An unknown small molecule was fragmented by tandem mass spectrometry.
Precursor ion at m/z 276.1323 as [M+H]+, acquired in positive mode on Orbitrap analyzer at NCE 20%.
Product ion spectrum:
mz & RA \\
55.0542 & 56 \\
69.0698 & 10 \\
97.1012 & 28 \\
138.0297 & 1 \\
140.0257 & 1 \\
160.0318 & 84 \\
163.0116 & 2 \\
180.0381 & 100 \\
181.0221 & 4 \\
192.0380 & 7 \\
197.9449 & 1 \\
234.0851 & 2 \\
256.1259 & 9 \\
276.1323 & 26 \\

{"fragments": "180.0381 C5H5F3N3O+; 160.0318 C5H4F2N3O+; 97.1012 C7H13+; 69.0698 C5H9+; 55.0542 C4H7+", "formula": "C12H16F3N3O", "rdbe": "5", "smiles": "CC(C)C1CC(NC(=O)c2[nH]ncc2C(F)(F)F)C1"}
